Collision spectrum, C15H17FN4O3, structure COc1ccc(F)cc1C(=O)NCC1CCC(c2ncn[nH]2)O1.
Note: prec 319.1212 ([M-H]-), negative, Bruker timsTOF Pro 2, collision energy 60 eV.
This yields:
{111.0252=100; 108.0562=44; 91.0191=12; 136.0204=9; 180.0468=7; 107.0490=4; 109.0099=4; 110.0164=4}
CCS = 169.9
